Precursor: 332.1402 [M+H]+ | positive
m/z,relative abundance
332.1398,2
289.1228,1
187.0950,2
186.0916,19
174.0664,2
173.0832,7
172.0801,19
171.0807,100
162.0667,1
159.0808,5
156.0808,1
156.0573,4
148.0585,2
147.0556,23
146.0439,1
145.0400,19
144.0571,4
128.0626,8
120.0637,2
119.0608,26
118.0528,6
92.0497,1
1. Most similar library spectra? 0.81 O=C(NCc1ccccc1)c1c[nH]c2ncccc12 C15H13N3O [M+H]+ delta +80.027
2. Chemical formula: C20H17N3O2
3. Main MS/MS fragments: 171.0807 C12H11O+; 147.0556 C8H7N2O+; 119.0608 C7H7N2+
4. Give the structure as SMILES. COc1ccc2cc(CNC(=O)c3c[nH]c4ncccc34)ccc2c1
5. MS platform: Bruker timsTOF Pro 2
6. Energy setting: 40 eV
7. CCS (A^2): 195.0
